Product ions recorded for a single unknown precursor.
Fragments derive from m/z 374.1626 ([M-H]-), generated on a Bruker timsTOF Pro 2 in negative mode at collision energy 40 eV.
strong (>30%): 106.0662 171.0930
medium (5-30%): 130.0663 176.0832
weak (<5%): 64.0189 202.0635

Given [M-H]-, one obtains M = 374.1626 + 1.0073 = 375.1699 Da.
Accurate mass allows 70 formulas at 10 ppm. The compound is C21H21N5O2 (+0.9 ppm, 14 rings plus double bonds).
Proposed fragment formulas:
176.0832 C9H10N3O-, loss of C12H10N2O
171.0930 C11H11N2-, loss of C10H9N3O2
130.0663 C9H8N-, loss of C12H12N4O2
106.0662 C7H8N-, loss of C14H12N4O2
Proposed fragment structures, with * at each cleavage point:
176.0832 *Nc1cccc(N2CCNC2=O)c1
171.0930 *c1cnn(-c2cccc(C)c2)c1C
ID: Cc1cccc(-n2ncc(C(=O)Nc3cccc(N4CCNC4=O)c3)c2C)c1  FORMULA: C21H21N5O2
